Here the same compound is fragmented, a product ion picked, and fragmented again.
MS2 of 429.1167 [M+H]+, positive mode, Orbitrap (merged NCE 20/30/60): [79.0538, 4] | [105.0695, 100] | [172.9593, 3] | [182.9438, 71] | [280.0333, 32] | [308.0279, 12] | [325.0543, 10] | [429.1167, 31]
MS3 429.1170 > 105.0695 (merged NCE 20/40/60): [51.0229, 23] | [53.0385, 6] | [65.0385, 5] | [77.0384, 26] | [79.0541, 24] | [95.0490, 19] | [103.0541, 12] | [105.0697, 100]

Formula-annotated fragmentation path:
C22H26BrN2O2+ -(C14H17BrN2O2)-> C8H9+
{"formula": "C22H25BrN2O2", "smiles": "Cc1ccc(CNC(=O)C2(C)CCCN(C(=O)c3cccc(Br)c3)C2)cc1", "name": "1-(3-bromobenzoyl)-3-methyl-N-[(4-methylphenyl)methyl]piperidine-3-carboxamide"}
